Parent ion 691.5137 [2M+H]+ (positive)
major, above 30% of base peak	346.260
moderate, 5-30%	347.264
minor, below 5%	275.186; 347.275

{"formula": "C19H31N5O", "groups": "tertiary amine; urea; pyridine; piperazine", "smiles": "CCN1CCN(c2cc(CNC(=O)NC3CCCC3C)ccn2)CC1", "instrument": "Bruker timsTOF Pro 2", "collision_energy": "40 eV", "ccs": "267.0"}
